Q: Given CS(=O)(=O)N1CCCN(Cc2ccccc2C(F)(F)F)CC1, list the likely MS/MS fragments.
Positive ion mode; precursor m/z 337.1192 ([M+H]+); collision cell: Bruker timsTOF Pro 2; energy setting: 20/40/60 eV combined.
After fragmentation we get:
159.0428(100.0)
337.1201(81.4)
109.0460(27.7)
98.0847(7.0)
119.0302(2.9)
177.0704(2.5)
259.1420(2.3)
139.0366(2.3)
